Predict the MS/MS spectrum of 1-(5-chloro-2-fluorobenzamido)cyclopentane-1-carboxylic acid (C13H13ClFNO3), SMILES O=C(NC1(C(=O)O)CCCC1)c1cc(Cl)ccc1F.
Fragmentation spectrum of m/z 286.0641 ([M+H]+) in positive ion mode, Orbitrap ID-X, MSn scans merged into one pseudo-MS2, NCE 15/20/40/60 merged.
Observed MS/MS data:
74.015: 0.11 C6H2+
86.963: 0.03
93.013: 0.03 C6H2F+
94.021: 0.05 C6H3F+
108.984: 0.27 C6H2Cl+
111.024: 0.05
128.990: 0.06 C6H3ClF+
147.001: 0.06
156.985: 1.00 C7H3ClFO+
174.012: 0.03 C7H6ClFNO+
240.058: 0.34 C12H12ClFNO+
